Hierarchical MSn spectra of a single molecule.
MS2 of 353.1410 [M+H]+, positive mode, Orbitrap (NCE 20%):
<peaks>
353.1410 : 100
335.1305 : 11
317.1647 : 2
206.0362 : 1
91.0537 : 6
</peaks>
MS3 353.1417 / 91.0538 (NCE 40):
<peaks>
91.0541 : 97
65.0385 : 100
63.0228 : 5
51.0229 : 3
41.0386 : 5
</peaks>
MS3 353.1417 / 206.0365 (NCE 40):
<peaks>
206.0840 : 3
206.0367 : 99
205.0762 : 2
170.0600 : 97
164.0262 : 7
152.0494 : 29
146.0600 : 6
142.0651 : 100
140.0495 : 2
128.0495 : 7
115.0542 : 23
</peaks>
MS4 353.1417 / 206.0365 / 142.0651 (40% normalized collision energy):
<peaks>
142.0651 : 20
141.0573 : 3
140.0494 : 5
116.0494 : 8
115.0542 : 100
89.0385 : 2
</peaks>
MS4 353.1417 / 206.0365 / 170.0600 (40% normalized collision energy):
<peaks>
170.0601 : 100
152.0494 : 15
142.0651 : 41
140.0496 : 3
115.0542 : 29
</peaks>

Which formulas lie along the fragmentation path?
C21H22ClN2O+, minus C14H15ClN2O gives C7H7+
C21H22ClN2O+, minus C10H13N gives C11H9ClNO+, minus CHClO gives C10H8N+
C21H22ClN2O+, minus C10H13N gives C11H9ClNO+, minus ClH gives C11H8NO+
FORMULA	C21H21ClN2O
SMILES	OC1(c2cc3ccccc3nc2Cl)CCN(Cc2ccccc2)CC1
